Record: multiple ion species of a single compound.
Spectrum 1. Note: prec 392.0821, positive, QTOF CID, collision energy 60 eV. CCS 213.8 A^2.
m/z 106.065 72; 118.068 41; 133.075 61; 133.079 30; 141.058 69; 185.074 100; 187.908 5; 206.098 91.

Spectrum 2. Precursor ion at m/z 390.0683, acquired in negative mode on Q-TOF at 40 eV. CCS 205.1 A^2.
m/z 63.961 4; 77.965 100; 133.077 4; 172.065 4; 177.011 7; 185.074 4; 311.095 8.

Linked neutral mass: 391.0748 from 392.0821 as [M+H]+; 391.0756 from 390.0683 as [M-H]-
Formula	C18H18ClN3O3S
Fragments	from the [M-H]- precursor, 311.095 C18H16ClN2O-; 177.011 C10H6ClO-; 133.077 C8H9N2-; 77.965 NO2S-; 63.961 O2S-
Smiles	NS(=O)(=O)N1CCc2ccc(NC(=O)C3CC3c3cccc(Cl)c3)cc21
